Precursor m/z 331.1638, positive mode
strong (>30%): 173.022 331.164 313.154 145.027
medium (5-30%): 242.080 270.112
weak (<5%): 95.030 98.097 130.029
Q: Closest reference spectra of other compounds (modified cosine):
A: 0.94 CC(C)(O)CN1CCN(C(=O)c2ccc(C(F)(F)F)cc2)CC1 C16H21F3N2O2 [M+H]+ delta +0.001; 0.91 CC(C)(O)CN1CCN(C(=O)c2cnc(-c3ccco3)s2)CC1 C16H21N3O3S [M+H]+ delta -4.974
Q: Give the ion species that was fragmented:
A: [M+H]+
Q: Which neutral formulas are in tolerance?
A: C16H21F3N2O2 (+3.1 ppm), C14H18N8O2 (+3.8 ppm), C10H23FN4O7 (+4.4 ppm), C16H27O5P (-9.4 ppm), C22H19FN2 (+10.0 ppm); 46 CHNOPSFCl formulas within 10 ppm
Q: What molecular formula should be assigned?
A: C16H21F3N2O2
Q: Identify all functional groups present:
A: amide, alcohol, tertiary amine, benzene ring, piperazine, trifluoromethyl
Q: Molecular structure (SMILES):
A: CC(C)(O)CN1CCN(C(=O)c2ccccc2C(F)(F)F)CC1
Q: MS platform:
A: Bruker timsTOF Pro 2
Q: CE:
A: stepped 20/40/60 eV
Q: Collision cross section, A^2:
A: 174.1
